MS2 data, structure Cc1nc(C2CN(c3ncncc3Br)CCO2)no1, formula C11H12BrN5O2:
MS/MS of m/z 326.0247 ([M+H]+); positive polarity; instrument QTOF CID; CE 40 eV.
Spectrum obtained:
# tall (> 30 %)
185.967 [C5H5BrN3+]	213.998 [C7H9BrN3+]	241.993 [C8H9BrN3O+]
# medium (5–30 %)
172.971	197.966 [C6H5BrN3+]	213.962 [C6H5BrN3O+]	223.982 [C8H7BrN3+]
